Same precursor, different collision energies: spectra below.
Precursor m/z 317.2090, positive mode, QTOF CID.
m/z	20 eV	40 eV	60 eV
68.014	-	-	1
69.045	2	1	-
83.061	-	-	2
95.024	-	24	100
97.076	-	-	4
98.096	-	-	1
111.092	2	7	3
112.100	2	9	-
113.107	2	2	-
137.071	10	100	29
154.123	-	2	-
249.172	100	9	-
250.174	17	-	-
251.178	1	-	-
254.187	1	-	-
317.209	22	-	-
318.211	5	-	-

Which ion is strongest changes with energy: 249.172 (C13H21N4O+) at the low end, 95.024 (C4H3N2O+) at the high end.
Adduct: [M+H]+
Fragments: 249.172 C13H21N4O+, 137.071 C7H9N2O+, 95.024 C4H3N2O+
Formula: C16H24N6O
Smiles: CCCn1cc(C(=O)N2CCN(CC)C(c3ncc[nH]3)C2)cn1
